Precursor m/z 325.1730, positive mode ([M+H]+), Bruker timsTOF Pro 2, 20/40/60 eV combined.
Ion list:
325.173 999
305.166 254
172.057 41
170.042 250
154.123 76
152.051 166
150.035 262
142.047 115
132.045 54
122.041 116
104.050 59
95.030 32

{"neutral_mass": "324.1649", "precursor_ion": "C17H23F2N2O2+", "neutral_losses": "FH (hydrogen fluoride) to 305.166", "formula": "C17H22F2N2O2", "rdbe": "7", "groups": "amide; pyridine; piperidine", "smiles": "CC(F)(F)c1ccc(C(=O)N2CCCC3(CCOCC3)C2)cn1"}
